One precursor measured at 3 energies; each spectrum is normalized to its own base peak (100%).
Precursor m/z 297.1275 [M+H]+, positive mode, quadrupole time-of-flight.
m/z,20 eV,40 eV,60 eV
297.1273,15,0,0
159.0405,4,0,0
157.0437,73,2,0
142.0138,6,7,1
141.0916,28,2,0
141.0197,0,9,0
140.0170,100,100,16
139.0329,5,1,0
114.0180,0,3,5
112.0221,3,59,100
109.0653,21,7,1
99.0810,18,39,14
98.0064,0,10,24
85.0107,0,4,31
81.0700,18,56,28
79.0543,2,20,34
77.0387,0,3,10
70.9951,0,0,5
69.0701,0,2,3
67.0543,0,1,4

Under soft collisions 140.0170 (C6H6NOS+) leads; under hard collisions 112.0221 (C5H6NS+) leads.
Formula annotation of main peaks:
157.0437 C6H9N2OS+, 141.0916 C8H13O2+, 140.0170 C6H6NOS+, 112.0221 C5H6NS+, 109.0653 C7H9O+, 99.0810 C6H11O+, 98.0064 C4H4NS+, 81.0700 C6H9+
What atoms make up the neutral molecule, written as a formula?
C14H20N2O3S
Connectivity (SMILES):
COC(=O)CC(C)(NC(=O)CCc1cscn1)C1CC1
